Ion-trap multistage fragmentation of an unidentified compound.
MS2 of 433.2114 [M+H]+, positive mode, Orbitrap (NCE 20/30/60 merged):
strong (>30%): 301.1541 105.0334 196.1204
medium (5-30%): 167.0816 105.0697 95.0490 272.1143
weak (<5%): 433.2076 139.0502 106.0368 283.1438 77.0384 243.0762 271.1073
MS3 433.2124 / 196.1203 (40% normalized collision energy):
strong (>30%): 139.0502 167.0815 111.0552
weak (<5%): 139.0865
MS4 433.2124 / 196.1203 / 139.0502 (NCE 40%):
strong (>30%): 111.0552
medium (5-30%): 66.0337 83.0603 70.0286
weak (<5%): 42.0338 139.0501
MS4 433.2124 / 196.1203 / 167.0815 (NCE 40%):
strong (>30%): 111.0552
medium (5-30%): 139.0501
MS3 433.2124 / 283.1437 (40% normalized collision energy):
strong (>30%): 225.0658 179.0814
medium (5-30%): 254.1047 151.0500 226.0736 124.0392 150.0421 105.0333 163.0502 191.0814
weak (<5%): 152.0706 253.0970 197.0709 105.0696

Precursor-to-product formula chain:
C26H29N2O4+, minus C16H13O2 gives C10H16N2O2+, minus C2H5 gives C8H11N2O2+
C26H29N2O4+, minus C9H10O2 gives C17H19N2O2+
formula: C26H28N2O4
smiles: CCOc1cc(NC(=O)c2ccccc2)c(OCC)cc1NC(=O)CCc1ccccc1
